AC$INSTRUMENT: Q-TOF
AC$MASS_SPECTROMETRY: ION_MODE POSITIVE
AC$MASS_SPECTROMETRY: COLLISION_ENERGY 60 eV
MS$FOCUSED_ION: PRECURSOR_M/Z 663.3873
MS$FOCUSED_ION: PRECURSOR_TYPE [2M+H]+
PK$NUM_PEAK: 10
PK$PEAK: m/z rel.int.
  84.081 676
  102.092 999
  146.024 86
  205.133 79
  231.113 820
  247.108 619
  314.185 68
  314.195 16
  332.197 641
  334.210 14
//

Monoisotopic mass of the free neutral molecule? 331.1896
Provide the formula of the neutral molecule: C18H25N3O3
Main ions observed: 332.197 C18H26N3O3+, 247.108 C13H15N2O3+, 231.113 C13H15N2O2+, 102.092 C5H12NO+, 84.081 C5H10N+
Signature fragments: 84.081 = tetrahydropyridinium (piperidine type)
Canonical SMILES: O=C(Nc1cccc(C(=O)N2CCCCC2)c1)N1CCCC(O)C1
